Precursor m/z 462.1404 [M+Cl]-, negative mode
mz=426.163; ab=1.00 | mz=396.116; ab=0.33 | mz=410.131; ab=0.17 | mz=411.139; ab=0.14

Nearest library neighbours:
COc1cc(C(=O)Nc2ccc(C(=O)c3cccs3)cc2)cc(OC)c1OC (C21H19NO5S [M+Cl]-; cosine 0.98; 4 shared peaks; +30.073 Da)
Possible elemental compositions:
C23H23F2N3O3 (+0.6 ppm), C19H27F5NO2P (+2.4 ppm), C14H29ClF3N3O6 (+3.0 ppm), C14H30Cl2F3N5O2 (-4.4 ppm), C12H25F4N5O7 (+4.7 ppm); 75 CHNOPSFCl formulas within 5 ppm
Predicted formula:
C23H23F2N3O3
Assign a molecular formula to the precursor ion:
C23H23ClF2N3O3-
Q: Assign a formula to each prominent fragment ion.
426.163 C23H22F2N3O3-, 410.131 C22H18F2N3O3-, 396.116 C21H16F2N3O3-
Which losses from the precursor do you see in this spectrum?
ClH (hydrogen chloride) to 426.163
Which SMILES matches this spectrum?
COc1cc2nc(C(=O)N3CCCCC3)cc(Nc3ccc(F)c(F)c3)c2cc1OC
Which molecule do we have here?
N-(3,4-DIFLUOROPHENYL)-6,7-DIMETHOXY-2-(PIPERIDINE-1-CARBONYL)QUINOLIN-4-AMINE
Instrument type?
Orbitrap ID-X
Which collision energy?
stepped or merged NCE 15/20/60
